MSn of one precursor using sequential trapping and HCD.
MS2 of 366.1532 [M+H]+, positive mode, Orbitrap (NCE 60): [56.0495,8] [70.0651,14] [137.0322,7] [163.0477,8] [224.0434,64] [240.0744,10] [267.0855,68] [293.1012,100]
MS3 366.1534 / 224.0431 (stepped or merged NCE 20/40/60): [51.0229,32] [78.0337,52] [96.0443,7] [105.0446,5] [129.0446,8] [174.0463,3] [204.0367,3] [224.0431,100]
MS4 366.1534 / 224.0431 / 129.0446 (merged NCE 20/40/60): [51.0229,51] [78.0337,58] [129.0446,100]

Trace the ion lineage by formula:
C17H19F3N5O+, minus C7H14N2O gives C10H5F3N3+
formula	C17H18F3N5O
smiles	FC(F)(F)c1cc(N2CCN(C3COC3)CC2)nc(-c2cccnc2)n1
